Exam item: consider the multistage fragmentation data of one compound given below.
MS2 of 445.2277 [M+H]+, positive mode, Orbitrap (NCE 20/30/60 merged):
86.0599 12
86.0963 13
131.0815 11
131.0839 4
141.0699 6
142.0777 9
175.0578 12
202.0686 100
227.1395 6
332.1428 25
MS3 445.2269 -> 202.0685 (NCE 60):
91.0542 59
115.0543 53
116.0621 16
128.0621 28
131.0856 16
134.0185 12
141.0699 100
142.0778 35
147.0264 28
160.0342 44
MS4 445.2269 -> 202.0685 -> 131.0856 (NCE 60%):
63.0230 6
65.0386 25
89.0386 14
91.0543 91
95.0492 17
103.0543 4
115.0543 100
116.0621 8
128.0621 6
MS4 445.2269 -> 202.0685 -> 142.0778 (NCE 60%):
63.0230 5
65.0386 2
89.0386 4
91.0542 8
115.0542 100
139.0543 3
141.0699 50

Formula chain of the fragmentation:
C23H33N4O3S+ -(C11H21N3O3)-> C12H12NS+
FORMULA: C23H32N4O3S
SMILES: CC(C)(C)C(N)C(=O)N1CC(O)CC1C(=O)NC(C)c1ccc(-c2scnc2C)cc1
NAME: E3 ligase Ligand 1A
